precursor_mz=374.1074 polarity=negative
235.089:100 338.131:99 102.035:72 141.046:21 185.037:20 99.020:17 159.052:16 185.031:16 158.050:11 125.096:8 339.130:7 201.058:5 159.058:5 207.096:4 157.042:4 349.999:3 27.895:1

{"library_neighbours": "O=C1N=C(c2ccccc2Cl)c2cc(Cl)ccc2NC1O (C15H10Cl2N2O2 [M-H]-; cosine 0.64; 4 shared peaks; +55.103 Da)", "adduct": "[M+Cl]-", "candidate_formulas": "C19H18FN3O2 (-0.9 ppm), C12H18FN9S (-2.9 ppm), C8H21ClF3N7O2 (-5.1 ppm); 50 CHNOPSFCl formulas within 10 ppm", "formula": "C19H18FN3O2", "fragments": "338.131 C19H17FN3O2-; 235.089 C12H12FN2O2-; 141.046 C9H5N2-; 102.035 C7H4N-; 99.020 C3H3N2O2-", "smiles": "CC(C)(NC(=O)CNC(=O)c1ccc(C#N)cc1)c1ccc(F)cc1", "name": "2-[(4-cyanophenyl)formamido]-N-[2-(4-fluorophenyl)propan-2-yl]acetamide", "instrument": "Bruker timsTOF Pro 2", "collision_energy": "40 eV", "ccs": "268.4"}
